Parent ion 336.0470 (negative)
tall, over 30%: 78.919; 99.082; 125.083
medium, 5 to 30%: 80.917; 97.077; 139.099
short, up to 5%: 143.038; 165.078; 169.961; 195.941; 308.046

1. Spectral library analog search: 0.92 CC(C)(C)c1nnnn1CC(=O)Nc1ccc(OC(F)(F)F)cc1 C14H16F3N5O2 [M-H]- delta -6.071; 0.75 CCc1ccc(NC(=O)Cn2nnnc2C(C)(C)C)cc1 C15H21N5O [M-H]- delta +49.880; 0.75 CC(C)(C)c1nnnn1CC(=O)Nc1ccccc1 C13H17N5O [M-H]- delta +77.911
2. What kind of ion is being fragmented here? [M-H]-
3. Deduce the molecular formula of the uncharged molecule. C13H16BrN5O
4. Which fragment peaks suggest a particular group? 78.919 = bromide
5. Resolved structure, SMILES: CC(C)(C)c1nnnn1CC(=O)Nc1ccc(Br)cc1
6. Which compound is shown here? N-(4-bromophenyl)-2-(5-tert-butyl-1H-1,2,3,4-tetrazol-1-yl)acetamide
7. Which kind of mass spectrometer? Bruker timsTOF Pro 2
8. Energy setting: 40 eV
9. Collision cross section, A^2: 177.4
